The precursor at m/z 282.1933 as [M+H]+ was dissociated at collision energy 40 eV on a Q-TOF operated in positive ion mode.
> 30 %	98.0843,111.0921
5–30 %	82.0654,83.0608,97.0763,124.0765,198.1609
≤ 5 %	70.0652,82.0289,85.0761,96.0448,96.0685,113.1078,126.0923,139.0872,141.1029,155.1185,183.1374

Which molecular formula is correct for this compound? C13H23N5O2
2D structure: CCCNC(=O)CN1CCN(Cc2nnc(C)o2)CC1
Name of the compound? 2-{4-[(5-methyl-1,3,4-oxadiazol-2-yl)methyl]piperazin-1-yl}-N-propylacetamide
